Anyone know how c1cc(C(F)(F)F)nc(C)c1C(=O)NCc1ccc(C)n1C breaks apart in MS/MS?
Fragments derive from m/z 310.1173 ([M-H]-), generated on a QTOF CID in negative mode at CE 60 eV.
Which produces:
mass=68.9957, height=100 | mass=90.0342, height=12 | mass=160.0384, height=54 | mass=183.0126, height=3
Collision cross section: 173.3
